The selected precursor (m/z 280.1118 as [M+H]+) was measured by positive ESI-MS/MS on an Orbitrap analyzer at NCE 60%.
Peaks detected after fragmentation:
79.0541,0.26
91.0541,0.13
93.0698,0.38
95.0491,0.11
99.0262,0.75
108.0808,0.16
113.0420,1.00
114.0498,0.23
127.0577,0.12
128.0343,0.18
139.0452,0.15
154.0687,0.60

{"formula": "C13H17N3O2S", "groups": "amide, thiazole", "smiles": "Cc1ocnc1C(=O)NCc1nc(C(C)(C)C)cs1"}
